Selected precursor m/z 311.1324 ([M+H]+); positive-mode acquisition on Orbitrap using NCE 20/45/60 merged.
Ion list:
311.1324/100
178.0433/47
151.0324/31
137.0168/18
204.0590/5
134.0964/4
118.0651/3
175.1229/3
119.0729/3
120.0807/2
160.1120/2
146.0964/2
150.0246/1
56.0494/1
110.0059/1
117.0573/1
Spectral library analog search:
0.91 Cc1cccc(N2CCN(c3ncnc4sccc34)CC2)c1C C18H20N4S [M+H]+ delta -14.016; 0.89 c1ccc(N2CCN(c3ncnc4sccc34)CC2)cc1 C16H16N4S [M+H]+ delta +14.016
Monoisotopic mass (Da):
310.1252
Possible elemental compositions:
C17H18N4S (-0.3 ppm), C14H19FN4OS (-4.0 ppm), C19H19ClN2 (+4.7 ppm), C15H25Cl2FO (-4.9 ppm); 20 CHNOPSFCl formulas within 5 ppm
What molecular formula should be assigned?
C17H18N4S
Peak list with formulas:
204.0590 C10H10N3S+, 178.0433 C8H8N3S+, 175.1229 C11H15N2+, 137.0168 C6H5N2S+, 134.0964 C9H12N+, 118.0651 C8H8N+
Top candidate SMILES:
c1nc(N2CCN(c3cccc(C)c3)CC2)c2sccc2n1
